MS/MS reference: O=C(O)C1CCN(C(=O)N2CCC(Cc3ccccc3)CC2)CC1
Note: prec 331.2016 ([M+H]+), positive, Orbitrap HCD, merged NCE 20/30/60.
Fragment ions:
mz,intensity,formula
67.054,13,C5H7+
84.081,10,C5H10N+
91.054,97,C7H7+
112.076,22,C6H10NO+
117.070,23,C9H9+
128.071,7,C6H10NO2+
156.066,12,C7H10NO3+
157.101,7,C12H13+
159.117,7,C12H15+
202.123,100,C13H16NO+
331.202,12,C19H27N2O3+
